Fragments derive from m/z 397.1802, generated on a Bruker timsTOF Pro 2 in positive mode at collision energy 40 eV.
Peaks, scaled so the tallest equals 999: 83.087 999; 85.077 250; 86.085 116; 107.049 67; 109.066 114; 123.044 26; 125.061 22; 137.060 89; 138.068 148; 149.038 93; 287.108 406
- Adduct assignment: [M+H]+
- Neutral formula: C19H28N2O5S
- Which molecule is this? 1-(2,5-dimethoxybenzenesulfonyl)-4-(1-ethylcyclobutanecarbonyl)piperazine
- Structure, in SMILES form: CCC1(C(=O)N2CCN(S(=O)(=O)c3cc(OC)ccc3OC)CC2)CCC1
